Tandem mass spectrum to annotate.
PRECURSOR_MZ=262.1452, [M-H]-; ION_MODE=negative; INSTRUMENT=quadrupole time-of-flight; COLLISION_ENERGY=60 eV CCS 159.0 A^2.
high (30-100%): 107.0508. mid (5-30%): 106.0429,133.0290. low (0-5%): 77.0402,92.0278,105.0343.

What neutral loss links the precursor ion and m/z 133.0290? C7H15NO
MolecularFormula: C15H21NO3
functional_groups: amide; phenol; alcohol; benzene ring
Molecular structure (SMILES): O=C(Cc1ccccc1O)NCC1(O)CCCCC1
Identify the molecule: N-[(1-hydroxycyclohexyl)methyl]-2-(2-hydroxyphenyl)acetamide
